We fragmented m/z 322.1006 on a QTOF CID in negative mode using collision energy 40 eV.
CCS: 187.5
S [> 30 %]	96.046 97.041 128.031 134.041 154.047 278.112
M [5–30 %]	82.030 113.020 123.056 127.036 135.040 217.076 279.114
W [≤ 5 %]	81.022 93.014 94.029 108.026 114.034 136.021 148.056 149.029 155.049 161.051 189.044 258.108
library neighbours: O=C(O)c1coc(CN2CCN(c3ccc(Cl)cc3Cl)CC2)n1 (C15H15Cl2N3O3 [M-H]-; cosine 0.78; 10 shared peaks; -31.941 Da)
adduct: [M-H]-
formula: C15H15F2N3O3
precursor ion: C15H14F2N3O3-
fragments: 278.112 C14H14F2N3O-; 154.047 C8H6F2N-; 134.041 C8H5FN-; 128.031 C6H4F2N-; 97.041 C4H5N2O-
smiles: O=C(O)c1coc(CN2CCN(c3cc(F)ccc3F)CC2)n1
